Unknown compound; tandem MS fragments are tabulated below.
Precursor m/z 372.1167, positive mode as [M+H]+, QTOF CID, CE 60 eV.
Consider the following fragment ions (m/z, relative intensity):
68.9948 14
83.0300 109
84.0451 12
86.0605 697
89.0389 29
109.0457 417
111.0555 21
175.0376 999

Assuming [M+H]+, what neutral mass results? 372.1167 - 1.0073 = 371.1094 Da.
Considering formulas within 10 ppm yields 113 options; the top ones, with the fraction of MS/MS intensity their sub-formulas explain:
C16H16F3N3O4 +0.4 ppm, 100%
C14H18F5N3OS +0.9 ppm, 100%
C13H17F4N3O5 -2.7 ppm, 100%
Fragment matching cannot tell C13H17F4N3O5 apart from C16H16F3N3O4; the correct formula is C16H16F3N3O4 (+0.4 ppm, RDBE 9).
Interpreting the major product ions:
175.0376 C8H6F3O+, loss of C8H11N3O3
86.0605 C4H8NO+, loss of C12H9F3N2O3
Substructure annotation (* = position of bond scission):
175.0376 *Cc1cccc(OC(F)(F)F)c1
86.0605 *C1COCCN1*
The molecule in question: 1-[3-(5-methyl-1,2,4-oxadiazol-3-yl)morpholin-4-yl]-2-[3-(trifluoromethoxy)phenyl]ethan-1-one (C16H16F3N3O4), SMILES Cc1nc(C2COCCN2C(=O)Cc2cccc(OC(F)(F)F)c2)no1.
